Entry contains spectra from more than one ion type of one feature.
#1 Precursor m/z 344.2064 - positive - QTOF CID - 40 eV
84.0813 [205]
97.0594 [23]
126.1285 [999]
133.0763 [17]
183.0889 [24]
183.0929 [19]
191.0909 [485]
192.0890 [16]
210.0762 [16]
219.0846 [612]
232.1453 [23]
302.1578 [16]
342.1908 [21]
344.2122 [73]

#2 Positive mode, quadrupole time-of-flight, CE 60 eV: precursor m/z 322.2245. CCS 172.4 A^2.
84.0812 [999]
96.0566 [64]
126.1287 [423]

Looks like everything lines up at 321.2172 from 344.2064 as [M+Na]+, 321.2172 from 322.2245 as [M+H]+ neutral.
FORMULA	C16H27N5O2
FRAGMENTS	from the [M+Na]+ precursor, 219.0846 C8H12N4NaO2+, 191.0909 C7H12N4NaO+, 126.1285 C8H16N+, 84.0813 C5H10N+
SMILES	CCNC(=O)Cn1ccc(NC(=O)C2CCCCN2C(C)C)n1
NAME	N-{1-[(ethylcarbamoyl)methyl]-1H-pyrazol-3-yl}-1-(propan-2-yl)piperidine-2-carboxamide
